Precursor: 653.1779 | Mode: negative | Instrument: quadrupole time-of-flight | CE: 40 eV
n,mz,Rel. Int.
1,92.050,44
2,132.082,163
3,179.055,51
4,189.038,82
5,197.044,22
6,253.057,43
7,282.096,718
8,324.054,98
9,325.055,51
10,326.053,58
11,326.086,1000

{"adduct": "[2M-H]-", "formula": "C18H17NO3S", "groups": "carboxylic acid; amide; benzene ring", "name": "1-[4-methyl-2-(phenylsulfanyl)benzoyl]azetidine-3-carboxylic acid", "smiles": "Cc1ccc(C(=O)N2CC(C(=O)O)C2)c(Sc2ccccc2)c1"}
